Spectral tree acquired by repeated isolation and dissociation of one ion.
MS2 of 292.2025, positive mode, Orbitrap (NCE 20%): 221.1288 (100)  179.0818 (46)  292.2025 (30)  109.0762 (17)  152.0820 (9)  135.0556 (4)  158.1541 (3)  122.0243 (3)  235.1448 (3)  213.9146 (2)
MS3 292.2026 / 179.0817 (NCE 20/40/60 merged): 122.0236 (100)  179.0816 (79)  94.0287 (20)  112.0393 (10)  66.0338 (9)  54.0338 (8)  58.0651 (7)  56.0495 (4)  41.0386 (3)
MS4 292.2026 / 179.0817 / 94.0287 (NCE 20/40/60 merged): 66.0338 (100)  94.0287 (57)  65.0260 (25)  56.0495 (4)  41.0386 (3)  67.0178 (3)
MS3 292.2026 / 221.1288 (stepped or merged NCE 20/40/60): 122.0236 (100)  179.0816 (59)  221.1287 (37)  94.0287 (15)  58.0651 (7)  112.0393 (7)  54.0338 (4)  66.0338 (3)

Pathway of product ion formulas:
C16H26N3O2+, minus C7H15N gives C9H11N2O2+, minus C4H7NO gives C5H4NO+
C16H26N3O2+, minus C4H9N gives C12H17N2O2+
Question: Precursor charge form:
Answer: [M+H]+
Question: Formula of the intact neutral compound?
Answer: C16H25N3O2
Question: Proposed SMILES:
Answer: CC(C)Oc1ccc(C(=O)NCC(C)N(C)C2CC2)cn1
